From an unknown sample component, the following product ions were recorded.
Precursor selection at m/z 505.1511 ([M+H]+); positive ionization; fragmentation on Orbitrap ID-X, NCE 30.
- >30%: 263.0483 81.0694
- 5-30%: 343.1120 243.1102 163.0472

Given [M+H]+, one obtains M = 505.1511 - 1.0073 = 504.1438 Da.
Elemental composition C24H23F3N4O3S (-0.9 ppm, RDBE 14), picked from 239 formulas within 5 ppm.
The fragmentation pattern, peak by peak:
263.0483 C12H11N2O3S+, loss of C12H13F3N2
243.1102 C12H14F3N2+, loss of C12H10N2O3S
163.0472 C6H6F3N2+, loss of C18H18N2O3S
81.0694 C6H9+, loss of C18H15F3N4O3S
Identification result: CCR6 inhibitor 1 (C24H23F3N4O3S) with SMILES c1cc(-c2ccnc(C(N)=O)c2)ccc1S(=O)(=O)C1CCC(Nc2ccc(C(F)(F)F)cn2)CC1.
